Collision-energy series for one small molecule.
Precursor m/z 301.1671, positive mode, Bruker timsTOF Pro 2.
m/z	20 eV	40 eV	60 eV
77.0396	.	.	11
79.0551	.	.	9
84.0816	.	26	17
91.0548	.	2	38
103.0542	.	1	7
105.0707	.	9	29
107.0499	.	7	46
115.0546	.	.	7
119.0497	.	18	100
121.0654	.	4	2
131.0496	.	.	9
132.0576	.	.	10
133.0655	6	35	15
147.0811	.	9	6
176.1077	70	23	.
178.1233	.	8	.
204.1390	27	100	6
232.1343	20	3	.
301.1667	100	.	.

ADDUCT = [M+H]+
FRAGMENTS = 176.1077 C11H14NO+, 107.0499 C7H7O+, 84.0816 C5H10N+, 77.0396 C6H5+
FORMULA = C16H20N4O2
SMILES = Cc1nnc(CC2CCC(NC(=O)c3cccnc3C)C2)o1
